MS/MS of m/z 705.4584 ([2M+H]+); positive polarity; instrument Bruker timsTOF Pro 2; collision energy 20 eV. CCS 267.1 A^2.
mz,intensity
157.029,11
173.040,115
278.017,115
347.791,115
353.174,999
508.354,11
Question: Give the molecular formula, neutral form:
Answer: C21H28N4O
Question: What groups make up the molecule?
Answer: tertiary amine, urea, benzene ring, pyridine, piperidine
Question: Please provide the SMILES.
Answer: O=C(NCc1ccc2ncccc2c1)NC1CCN(C2CCCC2)CC1
